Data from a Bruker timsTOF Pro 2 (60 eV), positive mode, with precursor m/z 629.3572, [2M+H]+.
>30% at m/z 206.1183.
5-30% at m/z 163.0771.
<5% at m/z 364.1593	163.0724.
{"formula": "C17H22N4O2", "smiles": "CC(C)c1ccc(O)c(C(=O)NCCn2cnnc2C2CC2)c1"}
